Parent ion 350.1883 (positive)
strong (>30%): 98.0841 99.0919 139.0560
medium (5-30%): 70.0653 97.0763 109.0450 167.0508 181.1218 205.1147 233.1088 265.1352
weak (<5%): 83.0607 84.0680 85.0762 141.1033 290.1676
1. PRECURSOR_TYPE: [M+H]+
2. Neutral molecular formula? C18H24FN3O3
3. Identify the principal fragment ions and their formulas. 265.1352 C14H18FN2O2+; 205.1147 C12H14FN2+; 167.0508 C9H8FO2+; 139.0560 C8H8FO+; 109.0450 C7H6F+; 99.0919 C5H11N2+; 98.0841 C5H10N2+; 97.0763 C5H9N2+
4. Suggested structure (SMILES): COC(=O)C(c1ccc(F)cc1)N1CCN(CC(=O)NC2CC2)CC1
5. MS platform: Bruker timsTOF Pro 2
6. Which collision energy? 40 eV
7. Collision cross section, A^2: 182.7
